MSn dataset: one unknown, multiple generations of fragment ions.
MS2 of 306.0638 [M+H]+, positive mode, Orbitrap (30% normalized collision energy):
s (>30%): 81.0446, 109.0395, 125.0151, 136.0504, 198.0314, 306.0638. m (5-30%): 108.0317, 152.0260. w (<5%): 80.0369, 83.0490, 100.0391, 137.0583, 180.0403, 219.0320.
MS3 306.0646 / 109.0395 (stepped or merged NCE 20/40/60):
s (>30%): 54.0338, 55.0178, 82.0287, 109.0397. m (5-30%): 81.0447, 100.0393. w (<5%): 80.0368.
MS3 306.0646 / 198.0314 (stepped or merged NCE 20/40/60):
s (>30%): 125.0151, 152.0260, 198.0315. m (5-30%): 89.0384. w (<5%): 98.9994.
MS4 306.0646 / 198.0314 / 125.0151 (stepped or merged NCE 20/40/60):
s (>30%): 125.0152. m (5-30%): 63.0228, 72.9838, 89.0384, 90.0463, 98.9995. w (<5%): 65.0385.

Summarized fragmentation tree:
C14H13ClN3O3+, minus C9H8ClNO2 gives C5H5N2O+
C14H13ClN3O3+, minus C5H4N2O gives C9H9ClNO2+, minus C2H3NO2 gives C7H6Cl+
formula: C14H12ClN3O3
smiles: O=C(O)CN(Cc1ccc(Cl)cc1)C(=O)c1ccnnc1
